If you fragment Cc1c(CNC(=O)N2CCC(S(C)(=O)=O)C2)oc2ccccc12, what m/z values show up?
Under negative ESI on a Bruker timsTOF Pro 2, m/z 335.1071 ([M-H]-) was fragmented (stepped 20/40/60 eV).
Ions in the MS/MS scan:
**minor, 0-5%** 131.050 148.044 255.115
**intermediate, 5-30%** 63.963 186.056 203.082 335.108
**dominant, 30-100%** 78.987 133.065 160.076
CCS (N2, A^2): 179.9
